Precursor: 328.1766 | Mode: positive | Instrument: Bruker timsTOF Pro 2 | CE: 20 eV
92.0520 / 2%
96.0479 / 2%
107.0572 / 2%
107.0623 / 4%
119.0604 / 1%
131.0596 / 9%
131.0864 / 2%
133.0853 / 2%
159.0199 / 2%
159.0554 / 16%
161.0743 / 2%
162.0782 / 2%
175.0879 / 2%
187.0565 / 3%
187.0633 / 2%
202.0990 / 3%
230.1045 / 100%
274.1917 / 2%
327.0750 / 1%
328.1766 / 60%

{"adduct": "[M+H]+", "formula": "C17H21N5O2", "precursor_ion": "C17H22N5O2+", "fragments": "230.1045 C11H12N5O+, 202.0990 C11H12N3O+", "smiles": "CC1(C2CC2)COCCN1C(=O)c1cn(Cc2ccccn2)nn1"}
